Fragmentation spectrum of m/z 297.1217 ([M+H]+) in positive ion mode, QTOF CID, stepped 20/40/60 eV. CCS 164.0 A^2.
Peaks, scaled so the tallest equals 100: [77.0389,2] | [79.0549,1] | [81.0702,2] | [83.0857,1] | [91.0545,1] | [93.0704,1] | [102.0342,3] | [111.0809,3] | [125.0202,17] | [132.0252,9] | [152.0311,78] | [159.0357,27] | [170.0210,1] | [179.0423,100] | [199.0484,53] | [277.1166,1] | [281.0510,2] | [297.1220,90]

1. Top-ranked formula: C15H15F3N2O
2. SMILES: N#Cc1ccc(C(F)(F)F)c(N2CCC3(CCOC3)C2)c1
